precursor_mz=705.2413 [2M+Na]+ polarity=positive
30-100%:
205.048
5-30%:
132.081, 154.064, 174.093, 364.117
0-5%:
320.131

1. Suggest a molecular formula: C19H19NO5
2. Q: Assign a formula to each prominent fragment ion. 364.117 C19H19NNaO5+, 154.064 C9H9NNa+, 132.081 C9H10N+
3. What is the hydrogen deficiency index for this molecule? 11
4. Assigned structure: COc1cccc(OCC(=O)N2CCc3ccccc3C2C(=O)O)c1
5. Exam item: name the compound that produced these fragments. 2-[2-(3-methoxyphenoxy)acetyl]-1,2,3,4-tetrahydroisoquinoline-1-carboxylic acid
6. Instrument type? Bruker timsTOF Pro 2
7. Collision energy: 60 eV
8. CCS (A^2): 252.9
